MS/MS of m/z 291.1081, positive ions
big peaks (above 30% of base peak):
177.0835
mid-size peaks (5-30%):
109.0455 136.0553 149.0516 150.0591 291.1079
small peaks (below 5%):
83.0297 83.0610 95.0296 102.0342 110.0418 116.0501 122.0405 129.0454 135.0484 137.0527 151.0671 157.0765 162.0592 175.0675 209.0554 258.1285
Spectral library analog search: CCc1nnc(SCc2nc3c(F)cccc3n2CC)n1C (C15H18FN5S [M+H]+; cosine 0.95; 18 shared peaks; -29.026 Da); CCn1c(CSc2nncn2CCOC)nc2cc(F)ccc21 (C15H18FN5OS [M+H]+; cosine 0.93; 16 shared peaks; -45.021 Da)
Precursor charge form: [M+H]+
Formula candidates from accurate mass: C11H22ClF2O2P (-2.0 ppm), C14H15FN4S (+2.3 ppm), C14H10N8 (-7.0 ppm); 36 CHNOPSFCl formulas within 10 ppm
Which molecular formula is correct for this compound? C14H15FN4S
Major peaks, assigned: 177.0835 C10H10FN2+; 151.0671 C8H8FN2+; 150.0591 C8H7FN2+; 149.0516 C8H6FN2+; 109.0455 C7H6F+; 83.0610 C4H7N2+
Structure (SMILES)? CCn1c(CSc2nccn2C)nc2c(F)cccc21
Any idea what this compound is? 1-ethyl-4-fluoro-2-{[(1-methyl-1H-imidazol-2-yl)sulfanyl]methyl}-1H-1,3-benzodiazole
Which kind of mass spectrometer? Bruker timsTOF Pro 2
Which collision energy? 20/40/60 eV combined
CCS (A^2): 161.3
